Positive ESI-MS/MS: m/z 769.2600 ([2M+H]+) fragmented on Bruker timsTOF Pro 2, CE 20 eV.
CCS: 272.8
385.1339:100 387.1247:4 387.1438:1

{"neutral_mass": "384.1256", "formula": "C19H20N4O3S"}
